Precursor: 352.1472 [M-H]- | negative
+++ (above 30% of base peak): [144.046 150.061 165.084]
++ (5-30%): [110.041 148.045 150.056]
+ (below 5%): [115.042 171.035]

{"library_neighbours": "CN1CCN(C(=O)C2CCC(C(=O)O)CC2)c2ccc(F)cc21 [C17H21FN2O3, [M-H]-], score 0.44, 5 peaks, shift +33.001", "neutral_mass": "353.1540", "formula": "C20H20FN3O2", "fragments": "165.084 C9H10FN2-; 150.061 C8H7FN2-; 148.045 C8H5FN2-; 115.042 C8H5N-; 110.041 C6H5FN-", "smiles": "COc1cccc2[nH]cc(CC(=O)N3CCN(C)c4ccc(F)cc43)c12", "instrument": "Bruker timsTOF Pro 2", "collision_energy": "60 eV", "ccs": "178.9"}
